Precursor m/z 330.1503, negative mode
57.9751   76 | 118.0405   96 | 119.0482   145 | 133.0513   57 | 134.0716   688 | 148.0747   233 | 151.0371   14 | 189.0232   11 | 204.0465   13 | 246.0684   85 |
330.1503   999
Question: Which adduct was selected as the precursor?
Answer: [M-H]-
Question: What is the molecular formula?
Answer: C15H21N7S
Question: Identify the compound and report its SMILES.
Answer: CC(C)c1cc(-c2nn3c(CN4CCCCC4)nnc3s2)n[nH]1
Question: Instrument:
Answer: Orbitrap ID-X
Question: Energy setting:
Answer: NCE 20/45/60 merged
